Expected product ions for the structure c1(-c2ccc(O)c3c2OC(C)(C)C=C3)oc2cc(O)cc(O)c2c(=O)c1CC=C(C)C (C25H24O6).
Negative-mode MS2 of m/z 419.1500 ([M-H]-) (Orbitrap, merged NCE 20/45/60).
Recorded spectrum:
- s (above 30% of base peak): 231.0654,419.1500
- m (5-30%): 151.0029,175.0756,335.0553,243.0654,125.0237,350.0788,187.0756,349.0711,107.0496
- w (below 5%): 107.0132,89.0391,309.0395,152.0107,149.0236,333.0759,291.0654,321.0759,83.0132
